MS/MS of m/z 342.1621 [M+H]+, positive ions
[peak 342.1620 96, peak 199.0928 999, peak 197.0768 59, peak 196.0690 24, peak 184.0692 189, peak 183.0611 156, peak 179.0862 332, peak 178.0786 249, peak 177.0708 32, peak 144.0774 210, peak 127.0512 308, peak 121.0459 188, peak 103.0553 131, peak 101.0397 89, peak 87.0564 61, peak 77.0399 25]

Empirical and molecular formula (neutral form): C19H20FN3O2
Fragmentation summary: 199.0928 C14H12F+, 197.0768 C14H10F+, 178.0786 C9H9FN3+, 144.0774 C5H10N3O2+, 127.0512 C5H7N2O2+, 121.0459 C8H6F+, 87.0564 C3H7N2O+
Candidate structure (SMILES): C1CN(C(=O)CNC(Cc2ccccc2)c2ccccc2F)C(=O)N1
What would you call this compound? 1-(2-{[1-(2-fluorophenyl)-2-phenylethyl]amino}acetyl)imidazolidin-2-one
MS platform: Bruker timsTOF Pro 2
Energy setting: 20/40/60 eV combined
CCS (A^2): 179.4
